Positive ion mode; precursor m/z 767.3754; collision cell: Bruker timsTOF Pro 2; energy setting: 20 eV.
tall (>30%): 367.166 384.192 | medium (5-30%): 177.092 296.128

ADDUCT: [2M+H]+
FORMULA: C21H25N3O4
FRAGMENTS: 384.192 C21H26N3O4+; 367.166 C21H23N2O4+; 296.128 C18H18NO3+; 177.092 C11H13O2+
SMILES: COc1cc(CNc2cccc(C(=O)N(C)CC(N)=O)c2)c2c(c1)CC(C)O2
